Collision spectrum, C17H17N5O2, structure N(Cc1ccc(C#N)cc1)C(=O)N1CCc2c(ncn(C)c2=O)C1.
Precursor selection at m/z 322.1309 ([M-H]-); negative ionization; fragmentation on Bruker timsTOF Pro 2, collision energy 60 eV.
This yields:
102.035  999 = C7H4N-; 109.043  122 = C5H5N2O-; 135.058  517 = C7H7N2O-; 148.053  134 = C7H6N3O-; 175.043  57
CCS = 183.7
